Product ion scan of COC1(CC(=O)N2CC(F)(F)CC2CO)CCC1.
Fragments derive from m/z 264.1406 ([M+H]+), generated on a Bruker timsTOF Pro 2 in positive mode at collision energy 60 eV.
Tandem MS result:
LARGE, 30-100%: 73.046 [C4H6F+] 80.050 [C5H6N+] 81.034 100.020 [C4H3FNO+] 100.057 [C5H7FN+] 120.062 [C5H8F2N+]
MEDIUM, 5-30%: 74.004 74.041 [C3H5FN+] 76.020 78.034 85.065 [C5H9O+] 98.041
